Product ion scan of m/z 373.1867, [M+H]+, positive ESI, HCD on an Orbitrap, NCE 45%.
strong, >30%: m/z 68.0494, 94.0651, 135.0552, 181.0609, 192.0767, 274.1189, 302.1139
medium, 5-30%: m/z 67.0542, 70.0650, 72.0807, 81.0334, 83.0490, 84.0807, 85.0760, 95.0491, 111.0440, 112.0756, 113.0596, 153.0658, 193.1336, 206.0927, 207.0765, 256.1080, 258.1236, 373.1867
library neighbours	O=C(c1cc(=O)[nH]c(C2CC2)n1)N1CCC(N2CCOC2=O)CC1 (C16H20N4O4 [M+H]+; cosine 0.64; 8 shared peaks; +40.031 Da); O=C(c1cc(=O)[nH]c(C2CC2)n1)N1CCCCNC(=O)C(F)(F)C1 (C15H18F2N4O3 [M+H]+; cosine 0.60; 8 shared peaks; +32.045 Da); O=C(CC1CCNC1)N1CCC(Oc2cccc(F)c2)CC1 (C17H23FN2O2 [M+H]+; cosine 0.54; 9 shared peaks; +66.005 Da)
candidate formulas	C19H24N4O4 (-0.9 ppm), C10H26FN8O4P (-1.2 ppm), C15H28F3N2O3P (+1.2 ppm); 35 CHNOPSFCl formulas within 5 ppm
formula	C19H24N4O4
fragments	274.1189 C14H16N3O3+, 181.0609 C8H9N2O3+, 68.0494 C4H6N+
smiles	O=C(N1CCCC1)C12COCC1CN(C(=O)c1cc(=O)[nH]c(C3CC3)n1)C2
